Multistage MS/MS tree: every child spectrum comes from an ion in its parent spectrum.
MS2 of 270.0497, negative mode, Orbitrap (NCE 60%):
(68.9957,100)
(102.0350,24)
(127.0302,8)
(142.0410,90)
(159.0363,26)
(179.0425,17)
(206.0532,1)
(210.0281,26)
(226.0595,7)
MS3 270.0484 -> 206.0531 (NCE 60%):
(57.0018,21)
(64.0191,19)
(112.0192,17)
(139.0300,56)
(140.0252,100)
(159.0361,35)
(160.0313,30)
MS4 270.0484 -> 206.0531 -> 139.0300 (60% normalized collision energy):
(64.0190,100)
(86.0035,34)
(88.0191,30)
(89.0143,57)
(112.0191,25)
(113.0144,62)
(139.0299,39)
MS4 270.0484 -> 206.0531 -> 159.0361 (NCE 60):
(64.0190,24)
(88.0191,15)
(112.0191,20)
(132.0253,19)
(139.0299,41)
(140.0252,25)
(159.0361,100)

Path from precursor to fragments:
C11H7F3N3O2- -(CHFO2)-> C10H6F2N3- -(CH3F2N)-> C9H3N2-
C11H7F3N3O2- -(CHFO2)-> C10H6F2N3- -(CH2FN)-> C9H4FN2-
Q: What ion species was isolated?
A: [M-H]-
Q: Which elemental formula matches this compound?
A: C11H8F3N3O2
Q: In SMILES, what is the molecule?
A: O=C(O)CNc1nc(C(F)(F)F)nc2ccccc12
